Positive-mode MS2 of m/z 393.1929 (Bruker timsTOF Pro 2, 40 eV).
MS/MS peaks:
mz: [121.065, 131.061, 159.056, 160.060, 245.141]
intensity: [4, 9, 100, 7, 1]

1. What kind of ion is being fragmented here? [M+H]+
2. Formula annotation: C22H24N4O3
3. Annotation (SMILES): COc1cccc(CC(=O)N2CCN(C(=O)c3ccc4c(c3)ncn4C)CC2)c1
